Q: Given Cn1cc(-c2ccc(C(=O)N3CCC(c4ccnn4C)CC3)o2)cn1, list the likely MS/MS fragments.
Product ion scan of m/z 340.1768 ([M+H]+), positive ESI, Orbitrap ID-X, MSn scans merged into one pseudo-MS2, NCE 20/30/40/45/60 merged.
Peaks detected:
|| ProductMz || RelativeIntensity || Ion ||
|| 42.0338 || 20 || C2H4N+ ||
|| 51.0229 || 16 || C4H3+ ||
|| 52.0181 || 2 || C3H2N+ ||
|| 63.0229 || 3 || C5H3+ ||
|| 65.0385 || 9 || C5H5+ ||
|| 78.0337 || 12 || C5H4N+ ||
|| 92.0494 || 2 || C6H6N+ ||
|| 118.0525 || 3 || C7H6N2+ ||
|| 119.0603 || 100 || C7H7N2+ ||
|| 174.0775 || 2 ||  ||
|| 175.0503 || 34 || C9H7N2O2+ ||
|| 190.1087 || 3 ||  ||
|| 340.1772 || 3 || C18H22N5O2+ ||
